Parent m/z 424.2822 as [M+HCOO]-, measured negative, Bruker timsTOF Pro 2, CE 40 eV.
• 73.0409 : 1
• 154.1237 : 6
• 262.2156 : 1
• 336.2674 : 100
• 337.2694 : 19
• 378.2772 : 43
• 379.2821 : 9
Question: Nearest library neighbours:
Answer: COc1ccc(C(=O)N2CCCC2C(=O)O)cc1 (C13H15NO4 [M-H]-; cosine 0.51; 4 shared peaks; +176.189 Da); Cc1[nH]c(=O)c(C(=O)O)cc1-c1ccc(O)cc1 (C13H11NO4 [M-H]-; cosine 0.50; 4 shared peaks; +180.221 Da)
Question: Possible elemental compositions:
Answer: C21H37N3O3 (+1.3 ppm), C18H41N3O3S (-7.6 ppm), C17H33N9O (+8.4 ppm); 18 CHNOPSFCl formulas within 10 ppm
Question: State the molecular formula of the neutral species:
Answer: C21H37N3O3
Question: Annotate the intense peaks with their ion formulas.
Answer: 378.2772 C21H36N3O3-; 336.2674 C19H34N3O2-; 154.1237 C9H16NO-
Question: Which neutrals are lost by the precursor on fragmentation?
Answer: CH2O2 (formic acid from the adduct) to 378.2772
Question: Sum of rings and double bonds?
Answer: 5
Question: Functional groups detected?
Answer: amide
Question: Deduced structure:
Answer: CC(=O)NCC(=O)NCC1CCC(CNC(=O)C2CC(C(C)(C)C)C2)CC1
